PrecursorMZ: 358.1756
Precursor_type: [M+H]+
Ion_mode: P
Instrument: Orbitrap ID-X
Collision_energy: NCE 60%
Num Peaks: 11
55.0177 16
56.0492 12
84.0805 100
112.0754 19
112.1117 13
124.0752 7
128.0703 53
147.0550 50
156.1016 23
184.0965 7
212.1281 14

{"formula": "C19H23N3O4", "smiles": "CCOC(=O)C1CCCN(C(=O)CCn2cnc3ccccc3c2=O)C1"}
